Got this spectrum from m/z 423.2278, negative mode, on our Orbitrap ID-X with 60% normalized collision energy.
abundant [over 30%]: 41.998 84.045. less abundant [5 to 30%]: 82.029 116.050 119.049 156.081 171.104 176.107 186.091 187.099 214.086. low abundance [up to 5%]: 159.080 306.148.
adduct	[M-H]-
neutral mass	424.2362
precursor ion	C25H31N2O4-
fragments	214.086 C13H12NO2-, 186.091 C12H12NO-, 176.107 C11H14NO-, 156.081 C11H10N-, 116.050 C8H6N-, 84.045 C4H6NO-, 82.029 C4H4NO-, 41.998 CNO-
diagnostic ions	41.998 = cyanate
formula	C25H32N2O4
rdbe	11
groups	ester, amide, methoxy, benzene ring
smiles	c1(CC(NC(=O)c2ccc(C(C)(C)C)cc2)C(=O)NCCCC(=O)OC)ccccc1
